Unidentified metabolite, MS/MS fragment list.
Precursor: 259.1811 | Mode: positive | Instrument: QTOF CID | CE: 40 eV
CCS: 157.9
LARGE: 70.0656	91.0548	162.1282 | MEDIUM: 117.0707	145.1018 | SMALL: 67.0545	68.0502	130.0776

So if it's [M+H]+, the molecule itself is 259.1811 - 1.0073 = 258.1738 Da.
7 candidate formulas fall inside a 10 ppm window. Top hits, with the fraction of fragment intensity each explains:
C13H23FN2O2 -2.1 ppm, 54%
C16H22N2O +2.4 ppm, 100%
C9H19FN8 +8.3 ppm, 94%
Top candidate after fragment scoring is C16H22N2O at +2.4 ppm with RDBE 7.
Peak-by-peak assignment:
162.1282 C11H16N+, loss of C5H7NO
145.1018 C11H13+, loss of C5H10N2O
117.0707 C9H9+, loss of C7H14N2O
91.0548 C7H7+, loss of C9H16N2O; benzyl/tropylium
70.0656 C4H8N+, loss of C12H15NO; pyrrolinium (proline/pyrrolidine immonium)
Annotated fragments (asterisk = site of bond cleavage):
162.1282 *N1CCCC1Cc1ccccc1
145.1018 *CCCC(*)Cc1ccccc1
117.0707 *CC(*)Cc1ccccc1
91.0548 *Cc1ccccc1
Confirmed: c1(CC2CCCN2C(=O)C2CCCN2)ccccc1 (C16H22N2O).
